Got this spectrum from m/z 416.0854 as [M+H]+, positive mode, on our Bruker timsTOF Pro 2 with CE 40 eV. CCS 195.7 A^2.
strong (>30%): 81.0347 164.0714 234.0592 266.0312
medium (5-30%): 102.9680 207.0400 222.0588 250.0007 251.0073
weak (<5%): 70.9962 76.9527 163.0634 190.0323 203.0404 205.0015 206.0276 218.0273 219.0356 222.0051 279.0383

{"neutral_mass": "415.0773", "formula": "C18H17N5O3S2", "smiles": "COc1ccc(-c2nc(CSc3nnnn3Cc3ccco3)cs2)cc1OC"}
